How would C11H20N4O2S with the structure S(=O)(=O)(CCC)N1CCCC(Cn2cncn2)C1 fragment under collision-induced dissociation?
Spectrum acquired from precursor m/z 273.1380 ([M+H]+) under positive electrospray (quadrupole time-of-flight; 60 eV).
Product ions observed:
- tall (over 30%): 82.0663 [C5H8N+] 96.0818 [C6H10N+] 98.0973 [C6H12N+]
- medium (5 to 30%): 70.0414 [C2H4N3+] 97.0893 [C6H11N+] 70.0663 [C4H8N+] 81.0709 [C6H9+] 79.0556 [C6H7+] 68.0508 [C4H6N+] 108.0566 [C5H6N3+] 81.0580 [C5H7N+] 80.0499 [C5H6N+] 94.0660 [C6H8N+] 122.0727 [C6H8N3+] 84.0821 [C5H10N+] 77.0402 [C6H5+]
- short (up to 5%): 67.0423 [C4H5N+] 136.0874 [C7H10N3+] 86.0966 [C5H12N+] 69.0583 [C4H7N+]
